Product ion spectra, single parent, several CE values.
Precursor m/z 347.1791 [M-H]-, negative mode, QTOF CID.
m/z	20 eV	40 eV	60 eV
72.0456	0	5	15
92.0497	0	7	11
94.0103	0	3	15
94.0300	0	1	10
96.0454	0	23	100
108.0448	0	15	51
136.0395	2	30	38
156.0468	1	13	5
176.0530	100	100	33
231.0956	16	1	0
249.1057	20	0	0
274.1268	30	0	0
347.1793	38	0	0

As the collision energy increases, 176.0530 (C7H8F2NO2-) gives way to 96.0454 (C5H6NO-) as the dominant ion.
FRAGMENTS	274.1268 C13H18F2NO3-, 249.1057 C10H15F2N2O3-, 231.0956 C10H13F2N2O2-, 176.0530 C7H8F2NO2-, 156.0468 C7H7FNO2-, 136.0395 C7H6NO2-, 108.0448 C6H6NO-, 96.0454 C5H6NO-
FORMULA	C16H26F2N2O4
SMILES	CNC(=O)CC1(O)CCCN(C(=O)C(F)(F)C2(O)CCCCC2)C1
NAME	2-{1-[2,2-difluoro-2-(1-hydroxycyclohexyl)acetyl]-3-hydroxypiperidin-3-yl}-N-methylacetamide
